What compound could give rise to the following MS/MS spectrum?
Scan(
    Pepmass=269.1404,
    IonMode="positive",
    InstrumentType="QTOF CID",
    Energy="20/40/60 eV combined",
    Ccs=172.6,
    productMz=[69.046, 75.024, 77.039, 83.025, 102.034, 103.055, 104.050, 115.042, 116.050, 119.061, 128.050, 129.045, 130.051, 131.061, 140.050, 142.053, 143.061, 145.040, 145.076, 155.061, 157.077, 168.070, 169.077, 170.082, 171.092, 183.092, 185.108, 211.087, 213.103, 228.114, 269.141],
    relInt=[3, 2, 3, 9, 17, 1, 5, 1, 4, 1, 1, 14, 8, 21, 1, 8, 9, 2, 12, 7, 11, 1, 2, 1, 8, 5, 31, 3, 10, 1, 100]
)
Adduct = [M+H]+
Formula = C15H16N4O
Smiles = Cc1noc(C2CCCN(c3ccc(C#N)cc3)C2)n1
